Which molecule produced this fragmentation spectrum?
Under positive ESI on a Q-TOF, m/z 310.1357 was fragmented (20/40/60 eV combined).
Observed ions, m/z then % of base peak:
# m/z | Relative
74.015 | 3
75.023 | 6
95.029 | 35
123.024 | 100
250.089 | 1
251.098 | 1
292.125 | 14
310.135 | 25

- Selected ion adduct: [M+H]+
- So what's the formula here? C18H16FN3O
- Molecular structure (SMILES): c1ccc(C(=O)Nc2cc(C)ccc2-n2cc(C)cn2)c(F)c1
